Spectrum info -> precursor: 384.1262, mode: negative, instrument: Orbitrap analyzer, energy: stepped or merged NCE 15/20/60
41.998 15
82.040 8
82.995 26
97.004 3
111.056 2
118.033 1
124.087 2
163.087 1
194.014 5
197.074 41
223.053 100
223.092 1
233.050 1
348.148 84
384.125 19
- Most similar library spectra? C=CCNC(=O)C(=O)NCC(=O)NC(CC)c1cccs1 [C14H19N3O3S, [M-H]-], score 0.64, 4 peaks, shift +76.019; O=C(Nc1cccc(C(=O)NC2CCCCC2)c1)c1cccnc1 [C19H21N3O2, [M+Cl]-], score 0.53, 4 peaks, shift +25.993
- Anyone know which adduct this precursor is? [M+Cl]-
- Computed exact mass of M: 349.1572
- Neutral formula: C16H23N5O2S
- Fragment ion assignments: 348.148 C16H22N5O2S-; 41.998 CNO-
- Which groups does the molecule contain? amide, urea, thiophene, pyrazole
- Structure, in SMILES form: CCCn1nccc1NC(=O)NC(CC)C(=O)NCc1cccs1
